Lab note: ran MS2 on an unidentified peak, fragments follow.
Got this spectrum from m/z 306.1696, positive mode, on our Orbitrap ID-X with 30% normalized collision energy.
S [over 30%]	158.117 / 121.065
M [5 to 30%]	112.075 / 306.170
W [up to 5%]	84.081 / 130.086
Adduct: [M+H]+
Formula: C17H23NO4
Smiles: CCOC(=O)C1CCN(C(=O)Cc2ccc(OC)cc2)CC1
